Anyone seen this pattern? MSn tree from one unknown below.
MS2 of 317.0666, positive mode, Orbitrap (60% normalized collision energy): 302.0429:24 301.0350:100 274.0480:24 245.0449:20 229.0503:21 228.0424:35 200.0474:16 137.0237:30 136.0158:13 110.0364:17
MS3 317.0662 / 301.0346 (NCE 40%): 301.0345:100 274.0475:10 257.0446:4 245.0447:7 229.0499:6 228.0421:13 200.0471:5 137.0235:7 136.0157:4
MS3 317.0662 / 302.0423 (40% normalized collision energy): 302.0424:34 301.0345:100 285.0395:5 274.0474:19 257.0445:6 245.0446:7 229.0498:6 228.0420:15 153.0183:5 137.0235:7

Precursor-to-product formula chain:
C16H13O7+, minus CH4 gives C15H9O7+
C16H13O7+, minus CH3 gives C15H10O7+
What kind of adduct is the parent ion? [M+H]+. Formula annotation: C16H12O7. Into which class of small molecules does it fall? O-methylated flavonoids. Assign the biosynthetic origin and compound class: Shikimates and Phenylpropanoids; Flavonoids; Flavonols. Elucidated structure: O=c1c(OC)c(-c2ccc(O)c(O)c2)oc2cc(O)cc(O)c12. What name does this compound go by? 3-O-Methylquercetin. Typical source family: Asteraceae.
